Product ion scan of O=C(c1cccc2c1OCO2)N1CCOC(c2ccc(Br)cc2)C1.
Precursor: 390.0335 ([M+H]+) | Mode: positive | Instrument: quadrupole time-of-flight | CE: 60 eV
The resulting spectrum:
91.057 (2), 93.034 (2) C6H5O+, 121.029 (8) C7H5O2+, 130.066 (3) C9H8N+, 149.024 (100) C8H5O3+, 165.070 (17), 166.078 (13), 194.073 (6), 223.077 (2)
CCS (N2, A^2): 182.2
